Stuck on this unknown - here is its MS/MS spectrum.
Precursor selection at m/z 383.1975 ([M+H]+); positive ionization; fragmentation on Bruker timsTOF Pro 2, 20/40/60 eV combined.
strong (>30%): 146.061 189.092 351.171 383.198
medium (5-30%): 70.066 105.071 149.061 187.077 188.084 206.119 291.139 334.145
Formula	C22H26N2O4
Smiles	COCc1cccc(CNC(=O)N2CCCC2c2cccc3c2OCCO3)c1
